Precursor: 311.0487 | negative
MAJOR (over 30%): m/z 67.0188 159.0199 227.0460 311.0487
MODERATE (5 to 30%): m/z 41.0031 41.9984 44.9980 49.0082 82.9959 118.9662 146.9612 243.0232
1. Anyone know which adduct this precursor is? [M-H]-
2. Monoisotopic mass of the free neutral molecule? 312.0569
3. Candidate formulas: C11H19Cl2N2O2P (-0.5 ppm), C18H13ClO3 (+2.1 ppm), C16H12N2O3S (-2.8 ppm); 40 CHNOPSFCl formulas within 5 ppm
4. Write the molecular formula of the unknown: C16H12N2O3S
5. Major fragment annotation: 227.0460 C12H7N2O3-, 159.0199 C8H3N2O2-, 82.9959 C4H3S-, 67.0188 C4H3O-, 49.0082 C4H-
6. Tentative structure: O=C(Nc1ccc(NC(=O)c2cccs2)cc1)c1ccco1
7. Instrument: Orbitrap ID-X, MSn scans merged into one pseudo-MS2
8. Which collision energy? stepped or merged NCE 20/30/40/60
